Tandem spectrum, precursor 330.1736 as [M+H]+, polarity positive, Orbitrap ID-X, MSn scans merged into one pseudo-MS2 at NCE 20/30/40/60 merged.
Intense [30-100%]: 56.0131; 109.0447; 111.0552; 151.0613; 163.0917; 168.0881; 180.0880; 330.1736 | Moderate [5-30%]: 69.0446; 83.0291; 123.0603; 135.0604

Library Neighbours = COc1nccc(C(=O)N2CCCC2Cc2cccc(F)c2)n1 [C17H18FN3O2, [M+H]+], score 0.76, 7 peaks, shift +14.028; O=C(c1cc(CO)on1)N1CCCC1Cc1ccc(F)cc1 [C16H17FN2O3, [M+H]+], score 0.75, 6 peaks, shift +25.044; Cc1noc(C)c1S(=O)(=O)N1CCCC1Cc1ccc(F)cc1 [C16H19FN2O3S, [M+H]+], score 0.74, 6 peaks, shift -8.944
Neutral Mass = 329.1652
Candidate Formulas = C9H27N7O2S2 (-1.3 ppm), C19H24ClN3 (+1.4 ppm), C16H25ClFN3O (-2.1 ppm), C17H20FN5O (+3.4 ppm), C13H25F2NO6 (+4.0 ppm); 17 CHNOPSFCl formulas within 5 ppm
Formula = C17H20FN5O
Smiles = O=C(NCC1(Cc2ccc(F)cc2)CC1)N1CCn2ncnc2C1
